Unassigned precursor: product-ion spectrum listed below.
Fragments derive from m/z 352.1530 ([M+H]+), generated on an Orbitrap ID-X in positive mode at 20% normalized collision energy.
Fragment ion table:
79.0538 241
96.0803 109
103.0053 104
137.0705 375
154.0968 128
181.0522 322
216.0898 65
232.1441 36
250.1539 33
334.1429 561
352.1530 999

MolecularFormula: C16H22ClN5O2
Translate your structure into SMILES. Cc1cc(CC(=O)NC2CC(Cn3cc(Cl)cn3)CC2O)n(C)n1
